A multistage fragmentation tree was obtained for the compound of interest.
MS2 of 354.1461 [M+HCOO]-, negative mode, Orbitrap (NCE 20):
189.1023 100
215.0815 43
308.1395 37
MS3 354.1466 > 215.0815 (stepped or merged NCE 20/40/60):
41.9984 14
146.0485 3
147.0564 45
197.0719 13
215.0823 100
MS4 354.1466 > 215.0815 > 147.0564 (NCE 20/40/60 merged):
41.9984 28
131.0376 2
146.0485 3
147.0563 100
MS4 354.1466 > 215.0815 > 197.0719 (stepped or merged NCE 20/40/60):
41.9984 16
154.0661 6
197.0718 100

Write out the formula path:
C19H20N3O4- -(C7H9NO2)-> C12H11N2O2- -(C4H4O)-> C8H7N2O-
C19H20N3O4- -(C7H9NO2)-> C12H11N2O2- -(H2O)-> C12H9N2O-
Molecular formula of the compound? C18H19N3O2. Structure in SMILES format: Cc1c(NC(=O)Nc2ccccc2)cccc1NC(=O)C1CC1.
